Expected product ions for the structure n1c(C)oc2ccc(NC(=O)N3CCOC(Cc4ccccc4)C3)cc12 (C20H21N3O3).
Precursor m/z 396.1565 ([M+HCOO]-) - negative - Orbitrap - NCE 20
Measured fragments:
(350.1509) 1000
(173.0350) 195
(176.1075) 138
(44.9977) 124
(84.0449) 46
(147.0557) 38
(66.0343) 34
